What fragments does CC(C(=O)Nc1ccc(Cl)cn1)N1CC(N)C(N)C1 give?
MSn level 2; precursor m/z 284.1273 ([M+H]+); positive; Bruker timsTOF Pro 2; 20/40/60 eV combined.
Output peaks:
MAJOR: 128.1186
MODERATE: 284.1274,68.0496,94.0652,111.0922,183.0327,129.0217
MINOR: 156.1142
CCS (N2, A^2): 164.7
